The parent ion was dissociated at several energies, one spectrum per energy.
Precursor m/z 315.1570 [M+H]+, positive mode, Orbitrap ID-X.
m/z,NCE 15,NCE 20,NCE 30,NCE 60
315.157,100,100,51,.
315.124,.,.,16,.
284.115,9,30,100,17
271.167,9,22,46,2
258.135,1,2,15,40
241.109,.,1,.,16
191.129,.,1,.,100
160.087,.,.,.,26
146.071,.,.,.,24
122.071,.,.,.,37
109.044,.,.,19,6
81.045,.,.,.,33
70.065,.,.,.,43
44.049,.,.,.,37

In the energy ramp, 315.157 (C15H19N6O2+) starts as the base peak and 191.129 (C10H15N4+) ends as it.
1. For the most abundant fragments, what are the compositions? 284.115 C14H14N5O2+, 271.167 C14H19N6+, 191.129 C10H15N4+, 160.087 C9H10N3+, 146.071 C8H8N3+, 122.071 C6H8N3+, 81.045 C4H5N2+, 70.065 C4H8N+
2. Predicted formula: C15H18N6O2
3. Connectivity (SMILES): C1C2CN(c3cc(=O)n(C)c(=O)[nH]3)CC2CN1c1ccncn1
